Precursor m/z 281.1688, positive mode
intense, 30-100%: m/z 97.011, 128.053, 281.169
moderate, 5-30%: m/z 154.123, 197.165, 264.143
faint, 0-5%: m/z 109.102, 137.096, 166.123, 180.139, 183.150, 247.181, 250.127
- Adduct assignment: [M+H]+
- Give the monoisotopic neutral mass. 280.1609
- Deduce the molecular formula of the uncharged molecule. C15H24N2OS
- Fragment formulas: 264.143 C15H22NOS+; 197.165 C11H21N2O+; 154.123 C9H16NO+; 128.053 C6H10NS+; 97.011 C5H5S+
- 2D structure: CN(Cc1cccs1)C(=O)C1CCCCCCC1N
- MS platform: Bruker timsTOF Pro 2
- Energy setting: 20 eV
- CCS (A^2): 166.1
